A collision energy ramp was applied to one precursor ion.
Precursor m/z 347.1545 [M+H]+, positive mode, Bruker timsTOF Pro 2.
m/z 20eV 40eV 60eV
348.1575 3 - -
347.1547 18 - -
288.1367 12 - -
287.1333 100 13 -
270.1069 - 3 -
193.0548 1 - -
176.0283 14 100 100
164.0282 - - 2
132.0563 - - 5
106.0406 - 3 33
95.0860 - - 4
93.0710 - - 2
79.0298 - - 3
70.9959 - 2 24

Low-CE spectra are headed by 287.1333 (C15H19N4S+); high-CE spectra are headed by 176.0283 (C8H6N3S+).
Product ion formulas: 287.1333 C15H19N4S+; 176.0283 C8H6N3S+. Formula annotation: C17H22N4O2S. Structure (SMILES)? O(C)C(=O)C1(NCc2csc(-c3ncccn3)n2)CCC(C)CC1.
